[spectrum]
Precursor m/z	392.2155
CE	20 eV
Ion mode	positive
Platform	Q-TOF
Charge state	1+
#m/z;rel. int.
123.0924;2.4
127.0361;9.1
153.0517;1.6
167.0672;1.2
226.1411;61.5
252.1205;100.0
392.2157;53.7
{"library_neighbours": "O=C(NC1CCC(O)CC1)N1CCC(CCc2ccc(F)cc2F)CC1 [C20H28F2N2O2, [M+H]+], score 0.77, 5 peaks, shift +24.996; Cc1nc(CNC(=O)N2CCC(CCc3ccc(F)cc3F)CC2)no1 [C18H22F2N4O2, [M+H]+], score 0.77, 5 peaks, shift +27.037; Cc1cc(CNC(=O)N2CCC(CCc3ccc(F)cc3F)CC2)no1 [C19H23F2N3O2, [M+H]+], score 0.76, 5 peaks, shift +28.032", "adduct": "[M+H]+", "formula": "C21H27F2N3O2", "fragments": "252.1205 C14H16F2NO+; 226.1411 C13H18F2N+; 127.0361 C7H5F2+", "smiles": "Cc1noc(C)c1CCNC(=O)N1CCC(CCc2ccc(F)cc2F)CC1"}
